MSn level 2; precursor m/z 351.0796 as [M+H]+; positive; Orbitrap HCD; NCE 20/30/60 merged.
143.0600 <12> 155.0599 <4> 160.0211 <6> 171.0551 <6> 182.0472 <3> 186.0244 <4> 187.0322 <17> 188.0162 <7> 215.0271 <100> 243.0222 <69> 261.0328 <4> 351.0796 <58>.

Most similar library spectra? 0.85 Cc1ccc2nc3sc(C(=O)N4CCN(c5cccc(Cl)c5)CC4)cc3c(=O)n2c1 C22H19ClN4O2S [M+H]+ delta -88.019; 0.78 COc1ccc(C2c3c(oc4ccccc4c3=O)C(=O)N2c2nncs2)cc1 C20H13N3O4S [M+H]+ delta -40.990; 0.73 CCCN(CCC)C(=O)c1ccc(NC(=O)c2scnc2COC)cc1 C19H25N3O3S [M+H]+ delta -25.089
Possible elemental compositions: C19H14N2O3S (-0.5 ppm), C9H12F2N8O3S (+0.6 ppm), C13H19ClF4O2S (-2.1 ppm), C9H10ClF3N10 (-2.1 ppm); 62 CHNOPSFCl formulas within 5 ppm
Suggest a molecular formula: C19H14N2O3S
The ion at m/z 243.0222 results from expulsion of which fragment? C7H8O
Enter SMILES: Cc1cccc(OC(=O)c2sc3nc(-c4ccco4)ccc3c2N)c1
